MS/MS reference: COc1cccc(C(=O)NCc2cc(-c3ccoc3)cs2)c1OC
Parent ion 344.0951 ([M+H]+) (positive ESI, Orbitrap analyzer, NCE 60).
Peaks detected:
#Peak m/z	rel_int	Annotation
91.0540	141	C7H7+
95.0489	26	C6H7O+
121.0283	27	C7H5O2+
122.0360	177	C7H6O2+
134.0183	265	C8H6S+
135.0261	870	C8H7S+
150.0311	45	C8H6O3+
163.0211	1000	C9H7OS+
165.0545	855	C9H9O3+
168.0417	47
